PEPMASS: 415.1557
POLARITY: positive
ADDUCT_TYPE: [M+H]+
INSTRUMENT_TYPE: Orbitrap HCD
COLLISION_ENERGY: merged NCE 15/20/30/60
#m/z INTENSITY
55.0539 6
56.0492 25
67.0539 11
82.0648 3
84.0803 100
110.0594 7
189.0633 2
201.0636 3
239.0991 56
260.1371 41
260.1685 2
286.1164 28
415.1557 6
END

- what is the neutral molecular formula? C19H19F5N4O
- What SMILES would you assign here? CN(c1ncccc1C(F)(F)F)C1CCCN(C(=O)Nc2c(F)cccc2F)C1
